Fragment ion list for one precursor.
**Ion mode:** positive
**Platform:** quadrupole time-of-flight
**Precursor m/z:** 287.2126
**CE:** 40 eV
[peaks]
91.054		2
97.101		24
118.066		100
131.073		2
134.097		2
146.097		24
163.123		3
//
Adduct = [M+H]+
Formula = C18H26N2O
Smiles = C1Nc2ccccc2C1CCNC(=O)CC1CCCCC1
